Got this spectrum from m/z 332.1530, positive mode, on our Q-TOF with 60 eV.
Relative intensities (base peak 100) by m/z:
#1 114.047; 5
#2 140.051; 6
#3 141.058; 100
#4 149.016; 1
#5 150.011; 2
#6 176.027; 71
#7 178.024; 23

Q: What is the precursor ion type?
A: [M+H]+
Q: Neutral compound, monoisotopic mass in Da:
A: 331.1451
Q: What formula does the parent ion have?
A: C18H23ClN3O+
Q: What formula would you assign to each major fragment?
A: 176.027 C10H7ClN+; 141.058 C10H7N+; 140.051 C10H6N+
Q: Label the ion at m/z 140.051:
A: C10H6N+
Q: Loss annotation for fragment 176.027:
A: C8H16N2O
Q: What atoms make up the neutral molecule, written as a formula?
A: C18H22ClN3O
Q: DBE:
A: 9
Q: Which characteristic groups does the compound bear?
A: amide; secondary amine; benzene ring; pyridine; piperidine; aryl chloride
Q: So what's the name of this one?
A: 1-[3-({[(5-chloroquinolin-8-yl)methyl]amino}methyl)piperidin-1-yl]ethan-1-one
Q: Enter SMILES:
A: CC(=O)N1CCCC(CNCc2ccc(Cl)c3cccnc23)C1
